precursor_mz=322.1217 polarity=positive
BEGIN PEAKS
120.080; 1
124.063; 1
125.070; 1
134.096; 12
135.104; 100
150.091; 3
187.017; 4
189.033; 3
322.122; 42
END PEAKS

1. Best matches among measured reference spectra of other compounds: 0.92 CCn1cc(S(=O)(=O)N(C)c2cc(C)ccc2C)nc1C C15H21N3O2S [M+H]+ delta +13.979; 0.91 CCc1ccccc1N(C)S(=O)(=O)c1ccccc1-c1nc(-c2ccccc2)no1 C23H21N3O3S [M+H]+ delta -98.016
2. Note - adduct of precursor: [M+H]+
3. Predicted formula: C15H19N3O3S
4. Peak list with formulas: 187.017 C6H7N2O3S+; 135.104 C9H13N+; 134.096 C9H12N+
5. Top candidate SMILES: Cc1cccc(N(C)S(=O)(=O)c2cnn3c2OCCC3)c1C
6. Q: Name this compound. N-(2,3-dimethylphenyl)-N-methyl-5H,6H,7H-pyrazolo[3,2-b][1,3]oxazine-3-sulfonamide
7. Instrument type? Orbitrap ID-X
8. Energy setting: 20% (normalized)
